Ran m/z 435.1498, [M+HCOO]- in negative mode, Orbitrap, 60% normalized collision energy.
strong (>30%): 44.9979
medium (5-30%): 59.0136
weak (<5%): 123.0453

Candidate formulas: C22H28ClO2P (+0.1 ppm), C23H28Cl2O (-0.3 ppm), C17H26O10 (-2.6 ppm); 63 CHNOPSFCl formulas within 5 ppm
Identify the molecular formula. C17H26O10
Molecule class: Prenol lipids
Putative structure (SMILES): CC(=O)OC1(C)CCC2(O)C=COC(OC3OC(CO)C(O)C(O)C3O)C21
What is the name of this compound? reptoside
